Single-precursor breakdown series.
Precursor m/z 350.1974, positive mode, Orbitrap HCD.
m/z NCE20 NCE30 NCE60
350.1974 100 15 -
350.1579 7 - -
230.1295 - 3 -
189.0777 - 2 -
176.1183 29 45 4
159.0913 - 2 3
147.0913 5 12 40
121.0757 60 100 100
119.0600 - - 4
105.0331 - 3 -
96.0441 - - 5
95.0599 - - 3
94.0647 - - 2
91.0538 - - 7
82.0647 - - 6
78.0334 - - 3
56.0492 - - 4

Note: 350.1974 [C20H24N5O+] is the top peak at low CE, replaced by 121.0757 [C7H9N2+] once the energy is high.
Question: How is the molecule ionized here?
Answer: [M+H]+
Question: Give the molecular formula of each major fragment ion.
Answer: 176.1183 C10H14N3+; 147.0913 C9H11N2+; 121.0757 C7H9N2+
Question: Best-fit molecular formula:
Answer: C20H23N5O
Question: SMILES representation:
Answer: c1ccccc1C1CC=NN1C(=O)CN1CCN(c2ccccn2)CC1
